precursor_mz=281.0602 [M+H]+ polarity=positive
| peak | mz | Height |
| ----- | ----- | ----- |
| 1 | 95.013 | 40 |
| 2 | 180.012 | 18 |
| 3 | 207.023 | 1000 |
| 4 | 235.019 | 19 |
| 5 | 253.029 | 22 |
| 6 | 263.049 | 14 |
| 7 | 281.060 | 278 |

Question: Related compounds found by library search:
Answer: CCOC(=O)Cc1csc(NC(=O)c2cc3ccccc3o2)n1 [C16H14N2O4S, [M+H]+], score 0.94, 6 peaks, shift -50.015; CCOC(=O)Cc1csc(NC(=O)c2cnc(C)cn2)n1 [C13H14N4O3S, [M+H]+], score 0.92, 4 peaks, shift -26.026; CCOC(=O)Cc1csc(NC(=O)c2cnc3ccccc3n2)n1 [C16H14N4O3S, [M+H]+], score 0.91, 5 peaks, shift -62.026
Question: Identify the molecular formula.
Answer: C12H12N2O4S
Question: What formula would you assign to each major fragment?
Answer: 207.023 C9H7N2O2S+, 95.013 C5H3O2+
Question: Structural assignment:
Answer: CCOC(=O)Cc1csc(NC(=O)c2ccco2)n1
Question: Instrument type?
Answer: Bruker timsTOF Pro 2
Question: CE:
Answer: 20 eV
